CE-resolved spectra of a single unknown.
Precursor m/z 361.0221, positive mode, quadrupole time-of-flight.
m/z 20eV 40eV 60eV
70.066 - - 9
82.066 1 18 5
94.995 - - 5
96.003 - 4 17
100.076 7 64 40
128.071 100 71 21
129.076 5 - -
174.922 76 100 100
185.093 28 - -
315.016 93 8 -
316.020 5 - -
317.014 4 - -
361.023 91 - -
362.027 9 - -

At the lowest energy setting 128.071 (C6H10NO2+) is the base peak; at the highest, 174.922 (C5H4BrS+) is.
Q: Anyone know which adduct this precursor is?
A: [M+H]+
Q: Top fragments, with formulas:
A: 315.016 C12H16BrN2OS+; 185.093 C8H13N2O3+; 174.922 C5H4BrS+; 128.071 C6H10NO2+; 100.076 C5H10NO+; 96.003 C5H4S+; 82.066 C5H8N+
Q: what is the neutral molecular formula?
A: C13H17BrN2O3S
Q: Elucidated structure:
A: CN(Cc1cc(Br)cs1)C(=O)CN1CCCC1C(=O)O
